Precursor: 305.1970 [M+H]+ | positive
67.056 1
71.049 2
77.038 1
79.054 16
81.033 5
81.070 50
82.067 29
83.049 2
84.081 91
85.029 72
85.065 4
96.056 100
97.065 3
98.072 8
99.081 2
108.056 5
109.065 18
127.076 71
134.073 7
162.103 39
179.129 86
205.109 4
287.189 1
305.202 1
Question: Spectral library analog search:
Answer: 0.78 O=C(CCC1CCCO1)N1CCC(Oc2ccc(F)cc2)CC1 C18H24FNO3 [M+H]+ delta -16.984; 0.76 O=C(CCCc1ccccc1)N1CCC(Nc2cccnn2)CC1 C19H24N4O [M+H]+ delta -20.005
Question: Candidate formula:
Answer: C16H24N4O2
Question: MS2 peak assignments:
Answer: 179.129 C9H15N4+; 127.076 C7H11O2+; 96.056 C4H6N3+; 85.029 C4H5O2+; 84.081 C5H10N+
Question: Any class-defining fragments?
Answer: 84.081 = tetrahydropyridinium (piperidine type)
Question: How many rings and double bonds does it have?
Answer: 7
Question: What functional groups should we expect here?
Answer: amide; piperidine
Question: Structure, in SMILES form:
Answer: O=C(CCC1CCCO1)N1CCC(Nc2cccnn2)CC1
Question: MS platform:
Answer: Bruker timsTOF Pro 2
Question: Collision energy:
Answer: 40 eV
Question: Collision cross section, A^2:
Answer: 165.9
